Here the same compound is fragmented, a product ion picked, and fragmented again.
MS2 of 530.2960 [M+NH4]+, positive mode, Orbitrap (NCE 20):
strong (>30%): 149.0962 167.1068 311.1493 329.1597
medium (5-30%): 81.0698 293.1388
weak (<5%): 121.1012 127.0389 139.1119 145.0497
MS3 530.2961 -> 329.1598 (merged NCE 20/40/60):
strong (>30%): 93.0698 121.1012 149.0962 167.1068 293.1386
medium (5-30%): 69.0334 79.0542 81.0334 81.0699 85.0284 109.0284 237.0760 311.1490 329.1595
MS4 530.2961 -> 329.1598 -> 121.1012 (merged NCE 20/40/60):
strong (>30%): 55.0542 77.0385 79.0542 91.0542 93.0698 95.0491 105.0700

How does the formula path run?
C26H44NO10+ -(C10H19NO3)-> C16H25O7+ -(C7H12O7)-> C9H13+
formula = C26H40O10
np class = Terpenoids; Sesquiterpenoids; Germacrane sesquiterpenoids
smiles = CC(C)(O)C1CC=C(C(=O)OCC2OC(OC(=O)C3=CCC(C(C)(C)O)CC3)C(O)C(O)C2O)CC1
name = Cuniloside B
